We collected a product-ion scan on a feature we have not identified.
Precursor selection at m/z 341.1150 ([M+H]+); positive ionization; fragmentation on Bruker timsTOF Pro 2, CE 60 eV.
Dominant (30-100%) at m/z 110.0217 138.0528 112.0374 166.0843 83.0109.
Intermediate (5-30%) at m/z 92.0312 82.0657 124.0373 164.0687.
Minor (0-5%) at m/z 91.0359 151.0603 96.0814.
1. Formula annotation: C13H19F3N2O3S
2. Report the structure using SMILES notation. Cc1cc(S(=O)(=O)NC2CCN(CC(F)(F)F)CC2)c(C)o1
